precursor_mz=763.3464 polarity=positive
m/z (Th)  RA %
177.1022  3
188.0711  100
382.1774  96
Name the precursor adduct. [2M+H]+
Determine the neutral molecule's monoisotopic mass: 381.1689
Which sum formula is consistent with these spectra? C21H23N3O4
Can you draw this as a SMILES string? C1CCN(c2ccc(C(=O)NC3CCN(C(=O)c4ccco4)CC3)cc2)C1=O
Give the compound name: N-[1-(furan-2-carbonyl)piperidin-4-yl]-4-(2-oxopyrrolidin-1-yl)benzamide
Instrument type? Bruker timsTOF Pro 2
Energy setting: 20/40/60 eV combined
Collision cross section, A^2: 267.2
